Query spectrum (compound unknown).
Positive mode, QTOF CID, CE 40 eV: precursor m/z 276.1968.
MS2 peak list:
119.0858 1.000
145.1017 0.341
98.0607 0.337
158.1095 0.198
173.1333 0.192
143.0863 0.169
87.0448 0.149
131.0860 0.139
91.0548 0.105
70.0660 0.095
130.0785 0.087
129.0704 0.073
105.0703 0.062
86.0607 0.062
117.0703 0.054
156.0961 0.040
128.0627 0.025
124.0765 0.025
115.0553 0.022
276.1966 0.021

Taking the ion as [M+H]+, the neutral mass is 276.1968 - 1.0073 = 275.1895 Da.
Within 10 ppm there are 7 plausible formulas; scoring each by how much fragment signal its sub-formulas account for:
C14H26FNO3 -0.5 ppm, 18%
C17H25NO2 +3.6 ppm, 95%
C14H29NO2S -8.6 ppm, 17%
C10H22FN7O +9.2 ppm, 46%
C17H25NO2 explains m/z 87.0448 as C4H7O2+, a fragment for which C10H22FN7O has no subformula.
Result: C17H25NO2 explains the most MS/MS signal at +3.6 ppm, RDBE 6.
Taking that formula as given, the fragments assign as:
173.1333 C13H17+, loss of C4H9NO2
158.1095 C12H14+, loss of C5H12NO2
145.1017 C11H13+, loss of C6H13NO2
119.0858 C9H11+, loss of C8H15NO2
98.0607 C5H8NO+, loss of C12H18O
Pieces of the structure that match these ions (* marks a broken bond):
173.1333 *CCCCC(*)c1cccc(C)c1C
158.1095 *CCCC(*)c1cccc(C)c1C
145.1017 *CCC(*)c1cccc(C)c1C
119.0858 *C(*)c1cccc(C)c1C
The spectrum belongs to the C17H25NO2 compound Cc1cccc(C2CCCCN2CCCC(=O)O)c1C.
